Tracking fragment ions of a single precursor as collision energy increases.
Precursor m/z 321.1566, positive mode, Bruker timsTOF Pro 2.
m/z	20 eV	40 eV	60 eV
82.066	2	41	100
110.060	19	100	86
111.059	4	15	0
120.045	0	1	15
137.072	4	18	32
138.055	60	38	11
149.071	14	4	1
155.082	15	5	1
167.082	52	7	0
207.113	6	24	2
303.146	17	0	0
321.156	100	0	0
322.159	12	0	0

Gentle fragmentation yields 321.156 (C15H21N4O4+) as the main ion, while stronger fragmentation makes 82.066 (C5H8N+) the main ion.
Question: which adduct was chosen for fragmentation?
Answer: [M+H]+
Question: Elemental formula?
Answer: C15H20N4O4
Question: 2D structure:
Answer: CCc1nc(C)c(C(=O)NC2COCC2Oc2cnn(C)c2)o1
